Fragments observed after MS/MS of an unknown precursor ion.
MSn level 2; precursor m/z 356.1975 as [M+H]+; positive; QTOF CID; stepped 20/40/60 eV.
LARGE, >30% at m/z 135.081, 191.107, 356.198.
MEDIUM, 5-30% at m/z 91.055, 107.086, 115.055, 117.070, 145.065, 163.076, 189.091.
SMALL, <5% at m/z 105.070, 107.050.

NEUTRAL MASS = 355.1896
PRECURSOR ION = C20H26N3O3+
FRAGMENTS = 191.107 C12H15O2+, 163.076 C10H11O2+, 135.081 C9H11O+, 117.070 C9H9+, 91.055 C7H7+
DIAGNOSTIC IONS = 91.055 = benzyl/tropylium
FORMULA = C20H25N3O3
RDBE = 10
GROUPS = amide; aniline nitrogen; benzene ring; pyridine
SMILES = CCOc1cc(CNc2ccnc(C(=O)N(C)C)c2)c2c(c1)CC(C)O2
NAME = 4-{[(5-ethoxy-2-methyl-2,3-dihydro-1-benzofuran-7-yl)methyl]amino}-N,N-dimethylpyridine-2-carboxamide
